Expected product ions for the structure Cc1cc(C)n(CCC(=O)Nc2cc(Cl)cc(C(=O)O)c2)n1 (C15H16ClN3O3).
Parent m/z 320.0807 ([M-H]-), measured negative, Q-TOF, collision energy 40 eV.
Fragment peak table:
# mz,Rel. Int.
89.0270,0.03
91.0194,0.02
95.0620,1.00
126.0115,0.05
144.0448,0.03
149.0716,0.03
180.0224,0.06
240.1147,0.45
Collision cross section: 177.1
